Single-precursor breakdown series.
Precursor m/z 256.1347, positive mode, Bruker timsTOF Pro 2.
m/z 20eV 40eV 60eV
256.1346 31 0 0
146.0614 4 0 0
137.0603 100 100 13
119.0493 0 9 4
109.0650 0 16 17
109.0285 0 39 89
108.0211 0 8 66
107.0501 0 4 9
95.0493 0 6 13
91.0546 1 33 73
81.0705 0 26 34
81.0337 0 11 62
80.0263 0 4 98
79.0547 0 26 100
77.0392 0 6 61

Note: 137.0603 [C8H9O2+] is the top peak at low CE, replaced by 79.0547 [C6H7+] once the energy is high.
1. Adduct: [M+H]+
2. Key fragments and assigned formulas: 137.0603 C8H9O2+; 109.0650 C7H9O+; 109.0285 C6H5O2+; 108.0211 C6H4O2+; 95.0493 C6H7O+; 91.0546 C7H7+; 81.0705 C6H9+; 81.0337 C5H5O+
3. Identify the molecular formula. C13H18FNO3
4. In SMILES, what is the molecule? CCCc1occc1C(=O)N1CCOC(CF)C1
